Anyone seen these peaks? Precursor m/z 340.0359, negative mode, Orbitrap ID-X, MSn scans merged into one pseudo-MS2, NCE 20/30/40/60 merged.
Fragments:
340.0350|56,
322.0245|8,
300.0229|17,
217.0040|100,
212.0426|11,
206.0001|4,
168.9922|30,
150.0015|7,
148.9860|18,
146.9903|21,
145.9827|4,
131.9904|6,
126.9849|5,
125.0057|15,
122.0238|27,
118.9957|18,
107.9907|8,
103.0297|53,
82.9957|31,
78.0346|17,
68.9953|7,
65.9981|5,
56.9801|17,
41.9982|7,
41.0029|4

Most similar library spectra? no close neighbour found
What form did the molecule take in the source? [M-H]-
Calc. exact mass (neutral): 341.0446
Assigned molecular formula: C14H10F3N3O2S
Annotated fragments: 217.0040 C8H4F3N2S-, 103.0297 C6H3N2-, 82.9957 C4H3S-
Report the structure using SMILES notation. O=C(NN=C(CC(=O)c1cccs1)C(F)(F)F)c1cccnc1
